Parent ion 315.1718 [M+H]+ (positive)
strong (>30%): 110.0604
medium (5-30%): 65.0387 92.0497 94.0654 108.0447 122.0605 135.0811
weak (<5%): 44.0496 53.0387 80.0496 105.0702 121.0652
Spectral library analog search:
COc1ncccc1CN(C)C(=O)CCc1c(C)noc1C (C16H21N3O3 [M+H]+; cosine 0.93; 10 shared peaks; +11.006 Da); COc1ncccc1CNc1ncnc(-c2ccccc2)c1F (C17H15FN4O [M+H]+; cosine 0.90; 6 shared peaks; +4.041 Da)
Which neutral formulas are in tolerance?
C12H28Cl2N4O (+1.6 ppm), C16H19FN6 (-3.2 ppm), C18H22N2O3 (+4.7 ppm), C14H28ClFO4 (-4.7 ppm); 19 CHNOPSFCl formulas within 5 ppm
Which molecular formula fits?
C18H22N2O3
Structure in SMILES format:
COc1cccc(CCC(=O)N(C)Cc2cccnc2OC)c1
Which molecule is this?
3-(3-METHOXYPHENYL)-N-[(2-METHOXYPYRIDIN-3-YL)METHYL]-N-METHYLPROPANAMIDE
Instrument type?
Orbitrap ID-X
Collision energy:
60% (normalized)
